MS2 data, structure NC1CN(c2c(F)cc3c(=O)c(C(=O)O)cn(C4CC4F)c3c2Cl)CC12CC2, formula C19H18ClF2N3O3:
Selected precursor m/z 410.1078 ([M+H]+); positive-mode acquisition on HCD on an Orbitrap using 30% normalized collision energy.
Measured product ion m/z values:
+ <5% | 271.0442, 293.1090, 303.0697, 325.0190, 347.0770
++ 5-30% | 59.0290, 69.0697, 79.0539, 95.0727, 96.0806, 315.0350, 393.0827, 410.1095
+++ >30% | 281.0298, 290.0628, 349.0924
